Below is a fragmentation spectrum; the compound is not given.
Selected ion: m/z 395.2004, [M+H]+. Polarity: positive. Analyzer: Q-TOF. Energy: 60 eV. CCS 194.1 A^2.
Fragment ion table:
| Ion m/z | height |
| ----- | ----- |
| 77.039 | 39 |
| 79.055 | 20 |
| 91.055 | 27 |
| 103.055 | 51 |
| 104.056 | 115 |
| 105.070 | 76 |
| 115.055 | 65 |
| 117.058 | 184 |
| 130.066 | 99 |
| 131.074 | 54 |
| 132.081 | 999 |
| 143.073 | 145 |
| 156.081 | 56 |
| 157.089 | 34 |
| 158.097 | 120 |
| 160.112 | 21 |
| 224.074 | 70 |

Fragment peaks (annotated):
158.097 C11H12N+, 143.073 C10H9N+, 132.081 C9H10N+, 130.066 C9H8N+, 117.058 C8H7N+
State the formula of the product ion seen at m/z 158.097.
C11H12N+
So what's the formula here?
C20H30N2O4S
SMILES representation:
CC(NC1CCOC2(CCOCC2)C1)c1cccc(N2CCCS2(=O)=O)c1
Known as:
2-{3-[1-({1,9-dioxaspiro[5.5]undecan-4-yl}amino)ethyl]phenyl}-1lambda6,2-thiazolidine-1,1-dione
